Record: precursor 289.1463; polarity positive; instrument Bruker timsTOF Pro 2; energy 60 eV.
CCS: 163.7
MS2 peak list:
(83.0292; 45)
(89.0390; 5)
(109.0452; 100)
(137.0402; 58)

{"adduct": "[M+H]+", "formula": "C15H17FN4O", "fragments": "137.0402 C8H6FO+; 109.0452 C7H6F+; 89.0390 C7H5+", "smiles": "Cc1ccc(C(=O)N2CCCCC2c2nnc[nH]2)c(F)c1"}
